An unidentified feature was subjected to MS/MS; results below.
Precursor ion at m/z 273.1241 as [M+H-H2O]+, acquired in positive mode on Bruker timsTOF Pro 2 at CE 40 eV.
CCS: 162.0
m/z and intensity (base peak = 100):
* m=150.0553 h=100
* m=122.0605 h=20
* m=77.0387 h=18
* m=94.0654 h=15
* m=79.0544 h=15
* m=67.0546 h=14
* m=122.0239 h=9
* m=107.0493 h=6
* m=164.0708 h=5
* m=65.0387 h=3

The [M+H-H2O]+ assignment implies a neutral mass of 273.1241 + 17.0033 = 290.1274 Da.
Formula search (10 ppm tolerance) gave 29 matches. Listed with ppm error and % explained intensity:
C12H19FN2O5 -1.4 ppm, 100%
C15H18N2O4 +2.5 ppm, 100%
C9H19N6O3P +6.1 ppm, 100%
C8H15FN8O3 +7.8 ppm, 100%
Equal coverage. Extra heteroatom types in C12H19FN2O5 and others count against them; C15H18N2O4 stands (+2.5 ppm, RDBE 8).
Product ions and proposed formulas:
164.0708 C9H10NO2+, loss of C6H7NO
150.0553 C8H8NO2+, loss of C7H9NO
122.0605 C7H8NO+, loss of C8H9NO2
122.0239 C6H4NO2+, loss of C9H13NO
107.0493 C7H7O+, loss of C8H10N2O2
94.0654 C6H8N+, loss of C9H9NO3
79.0544 C6H7+, loss of C9H10N2O3
77.0387 C6H5+, loss of C9H12N2O3
67.0546 C5H7+, loss of C10H10N2O3
Pretty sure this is c1(C2CCC2)nc(C(=O)NC2CC2C2CC2C(=O)O)co1 - formula checks out as C15H18N2O4.
